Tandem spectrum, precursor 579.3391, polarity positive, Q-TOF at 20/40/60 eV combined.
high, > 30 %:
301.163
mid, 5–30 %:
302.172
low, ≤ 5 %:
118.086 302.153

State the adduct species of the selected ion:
[2M+Na]+
Monoisotopic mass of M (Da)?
278.1743
Formula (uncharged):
C14H22N4O2
The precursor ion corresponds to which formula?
C28H44N8NaO4+
Annotated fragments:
301.163 C14H22N4NaO2+
Assigned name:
N-cyclopropyl-3-(1,3,5-trimethyl-1H-pyrazol-4-yl)morpholine-4-carboxamide
Structure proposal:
Cc1nn(C)c(C)c1C1COCCN1C(=O)NC1CC1
